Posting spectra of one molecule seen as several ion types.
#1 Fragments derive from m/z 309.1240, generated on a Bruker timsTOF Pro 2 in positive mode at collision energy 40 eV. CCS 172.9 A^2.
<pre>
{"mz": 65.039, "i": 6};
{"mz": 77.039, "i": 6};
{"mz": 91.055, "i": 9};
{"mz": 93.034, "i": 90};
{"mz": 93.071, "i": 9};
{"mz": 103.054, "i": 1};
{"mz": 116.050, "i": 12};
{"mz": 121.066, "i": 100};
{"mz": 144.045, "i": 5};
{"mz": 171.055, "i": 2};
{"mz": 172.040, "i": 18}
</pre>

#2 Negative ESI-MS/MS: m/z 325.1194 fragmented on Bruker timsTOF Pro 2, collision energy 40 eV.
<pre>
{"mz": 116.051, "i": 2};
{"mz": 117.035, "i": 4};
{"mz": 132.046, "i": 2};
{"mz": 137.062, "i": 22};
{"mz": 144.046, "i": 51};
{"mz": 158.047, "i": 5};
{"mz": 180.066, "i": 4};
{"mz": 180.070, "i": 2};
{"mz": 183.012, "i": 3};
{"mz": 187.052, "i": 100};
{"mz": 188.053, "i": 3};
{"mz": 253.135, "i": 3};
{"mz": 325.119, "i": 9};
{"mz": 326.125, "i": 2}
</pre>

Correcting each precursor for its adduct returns 326.1273 from 309.1240 as [M+H-H2O]+; 326.1267 from 325.1194 as [M-H]-.
formula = C18H18N2O4
fragments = from the [M-H]- precursor, 187.052 C10H7N2O2-; 180.066 C9H10NO3-; 144.046 C9H6NO-; 137.062 C8H9O2-; 117.035 C8H5O-
smiles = O=C(NC1C2CCC(C2)C1C(=O)O)c1coc(-c2ccccc2)n1
